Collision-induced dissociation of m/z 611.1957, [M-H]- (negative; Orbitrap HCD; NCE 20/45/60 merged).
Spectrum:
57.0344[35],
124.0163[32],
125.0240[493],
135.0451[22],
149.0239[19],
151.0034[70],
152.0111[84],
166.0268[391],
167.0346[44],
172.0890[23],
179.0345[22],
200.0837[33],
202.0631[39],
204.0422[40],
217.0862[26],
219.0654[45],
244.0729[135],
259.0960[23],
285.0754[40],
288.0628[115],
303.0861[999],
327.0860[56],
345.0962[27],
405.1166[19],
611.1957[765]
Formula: C28H36O15
Name: neohesperidin dihydrochalcone
Smiles: COc1ccc(CCC(=O)c2c(O)cc(OC3OC(CO)C(O)C(O)C3OC3OC(C)C(O)C(O)C3O)cc2O)cc1O
Reported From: Vicia faba, Citrus reticulata, Citrus deliciosa
